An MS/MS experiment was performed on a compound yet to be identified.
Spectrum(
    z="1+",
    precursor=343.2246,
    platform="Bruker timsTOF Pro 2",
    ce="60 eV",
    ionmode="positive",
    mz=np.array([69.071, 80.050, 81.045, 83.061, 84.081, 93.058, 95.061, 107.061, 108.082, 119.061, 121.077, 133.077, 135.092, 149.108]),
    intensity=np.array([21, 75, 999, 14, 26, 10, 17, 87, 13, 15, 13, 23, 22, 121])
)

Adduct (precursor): [M+H]+. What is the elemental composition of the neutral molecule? C18H26N6O. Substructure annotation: urea, piperidine, pyrazole. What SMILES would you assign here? O=C(NCc1ccn(C2CCCC2)n1)N1CCCCC1c1cn[nH]c1.
